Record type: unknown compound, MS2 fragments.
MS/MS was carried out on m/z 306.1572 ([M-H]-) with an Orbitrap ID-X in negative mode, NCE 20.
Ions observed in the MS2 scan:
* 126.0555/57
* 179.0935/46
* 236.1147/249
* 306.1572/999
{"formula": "C14H21N5O3", "smiles": "n1cc(NC(=O)CNC(=O)CCC)cnc1N1CCOCC1"}
